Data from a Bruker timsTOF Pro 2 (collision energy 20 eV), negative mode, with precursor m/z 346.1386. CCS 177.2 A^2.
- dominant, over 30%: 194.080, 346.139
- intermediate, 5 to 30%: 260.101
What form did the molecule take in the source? [M-H]-
Based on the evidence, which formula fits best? C15H20F3N3O3
Note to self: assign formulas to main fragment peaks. 260.101 C11H13F3N3O-, 194.080 C8H11F3NO-
Suggested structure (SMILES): CC(C)(C(=O)O)n1ccc(NC(=O)C2CCCC(C(F)(F)F)C2)n1
